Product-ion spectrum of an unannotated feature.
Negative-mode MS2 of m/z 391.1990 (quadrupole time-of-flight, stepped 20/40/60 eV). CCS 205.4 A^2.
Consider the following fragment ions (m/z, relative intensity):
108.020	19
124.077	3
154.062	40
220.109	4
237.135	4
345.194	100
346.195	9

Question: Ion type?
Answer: [M+HCOO]-
Question: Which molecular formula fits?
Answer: C18H26N4O3
Question: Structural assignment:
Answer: CCOC(=O)c1c[nH]n(C2CCN(C(=O)CC3C=CCC3)CC2)c1=N
